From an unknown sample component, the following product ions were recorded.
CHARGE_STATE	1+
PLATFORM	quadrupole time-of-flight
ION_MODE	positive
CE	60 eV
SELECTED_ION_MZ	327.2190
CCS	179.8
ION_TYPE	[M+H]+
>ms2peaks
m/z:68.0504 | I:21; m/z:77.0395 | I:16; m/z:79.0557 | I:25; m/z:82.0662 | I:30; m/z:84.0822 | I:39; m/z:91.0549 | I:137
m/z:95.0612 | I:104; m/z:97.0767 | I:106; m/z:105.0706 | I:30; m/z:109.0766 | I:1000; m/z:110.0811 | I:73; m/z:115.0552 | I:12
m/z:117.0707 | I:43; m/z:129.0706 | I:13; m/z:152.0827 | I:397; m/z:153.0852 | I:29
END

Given [M+H]+, one obtains M = 327.2190 - 1.0073 = 326.2117 Da.
Candidates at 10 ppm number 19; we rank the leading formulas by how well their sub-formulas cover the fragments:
C16H27FN4O2 -0.2 ppm, 92%
C19H26N4O +3.3 ppm, 92%
C16H30N4OS -7.1 ppm, 91%
Coverage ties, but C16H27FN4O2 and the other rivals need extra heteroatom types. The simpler C19H26N4O is right (+3.3 ppm; RDBE 9).
Proposed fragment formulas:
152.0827 C7H10N3O+, loss of C12H17N
109.0766 C6H9N2+, loss of C13H18N2O
97.0767 C5H9N2+, loss of C14H18N2O
95.0612 C5H7N2+, loss of C14H20N2O
91.0549 C7H7+, loss of C12H20N4O; benzyl/tropylium
This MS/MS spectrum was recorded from Cc1cc(CNC(=O)N2CCCC2(C)Cc2ccccc2)n(C)n1, which has the formula C19H26N4O.
